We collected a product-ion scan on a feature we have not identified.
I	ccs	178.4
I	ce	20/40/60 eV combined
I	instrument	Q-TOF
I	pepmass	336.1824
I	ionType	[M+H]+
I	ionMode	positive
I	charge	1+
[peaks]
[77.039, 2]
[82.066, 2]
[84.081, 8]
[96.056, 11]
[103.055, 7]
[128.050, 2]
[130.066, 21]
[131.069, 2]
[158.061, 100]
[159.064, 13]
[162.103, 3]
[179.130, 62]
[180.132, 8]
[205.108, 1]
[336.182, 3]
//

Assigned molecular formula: C19H21N5O. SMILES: c12ccccc1c(C(=O)N1CCC(Nc3cccnn3)CC1)c(C)[nH]2. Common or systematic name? N-[1-(2-methyl-1H-indole-3-carbonyl)piperidin-4-yl]pyridazin-3-amine.
